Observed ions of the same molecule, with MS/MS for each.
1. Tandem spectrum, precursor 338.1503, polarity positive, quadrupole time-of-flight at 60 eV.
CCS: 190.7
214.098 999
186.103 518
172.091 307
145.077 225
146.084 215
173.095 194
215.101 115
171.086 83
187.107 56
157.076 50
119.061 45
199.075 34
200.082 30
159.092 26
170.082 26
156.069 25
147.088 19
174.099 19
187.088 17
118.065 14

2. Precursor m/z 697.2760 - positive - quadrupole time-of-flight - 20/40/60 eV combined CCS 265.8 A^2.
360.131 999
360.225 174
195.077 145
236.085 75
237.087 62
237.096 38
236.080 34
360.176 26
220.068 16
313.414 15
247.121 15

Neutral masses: 337.1430 from 338.1503 as [M+H]+; 337.1434 from 697.2760 as [2M+Na]+.
Question: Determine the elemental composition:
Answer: C19H19N3O3
Question: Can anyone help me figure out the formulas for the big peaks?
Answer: from the [2M+Na]+ precursor, 360.131 C19H19N3NaO3+, 236.080 C12H11N3NaO+
Question: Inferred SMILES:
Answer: COc1ccc(OCC(=O)Nc2cccc(-c3nccn3C)c2)cc1
